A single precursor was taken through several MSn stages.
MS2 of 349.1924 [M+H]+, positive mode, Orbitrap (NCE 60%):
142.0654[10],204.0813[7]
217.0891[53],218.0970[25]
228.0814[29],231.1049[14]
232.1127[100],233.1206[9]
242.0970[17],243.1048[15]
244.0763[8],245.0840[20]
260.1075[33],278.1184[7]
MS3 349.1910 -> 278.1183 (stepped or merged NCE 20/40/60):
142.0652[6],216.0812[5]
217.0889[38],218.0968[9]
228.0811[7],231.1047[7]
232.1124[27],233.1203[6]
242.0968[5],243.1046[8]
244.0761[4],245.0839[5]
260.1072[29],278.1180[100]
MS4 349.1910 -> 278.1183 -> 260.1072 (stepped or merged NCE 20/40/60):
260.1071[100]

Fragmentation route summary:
C22H25N2O2+ -(C4H9N)-> C18H16NO2+ -(H2O)-> C18H14NO+
State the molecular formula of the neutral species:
C22H24N2O2
Structure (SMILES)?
Cc1ccc(C(=CCN2CCCC2)c2cccc(C=CC(=O)O)n2)cc1
Proper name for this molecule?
Acrivastine
